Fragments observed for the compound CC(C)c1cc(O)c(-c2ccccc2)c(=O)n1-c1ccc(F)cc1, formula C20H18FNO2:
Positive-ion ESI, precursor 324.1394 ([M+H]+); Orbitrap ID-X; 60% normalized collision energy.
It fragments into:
[122.040, 89]
[142.078, 54]
[156.044, 64] C10H6NO+
[157.101, 60]
[164.087, 59]
[191.074, 94]
[206.098, 86] C12H13FNO+
[214.086, 174] C13H12NO2+
[293.085, 64] C18H12FNO2+
[294.093, 62] C18H13FNO2+
[308.108, 999] C19H15FNO2+
[324.139, 325] C20H19FNO2+
